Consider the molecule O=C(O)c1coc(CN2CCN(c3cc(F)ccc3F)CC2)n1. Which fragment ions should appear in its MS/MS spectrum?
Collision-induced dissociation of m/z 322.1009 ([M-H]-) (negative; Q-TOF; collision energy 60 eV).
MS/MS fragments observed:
m/z	Intensity
73.009	89
82.029	54
93.015	514
94.030	135
95.024	44
96.046	100
96.052	40
97.041	250
107.031	58
108.025	151
110.043	33
113.020	335
114.034	243
126.037	52
127.037	126
128.030	591
132.026	41
134.041	1000
135.036	123
152.032	88
Collision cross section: 187.5
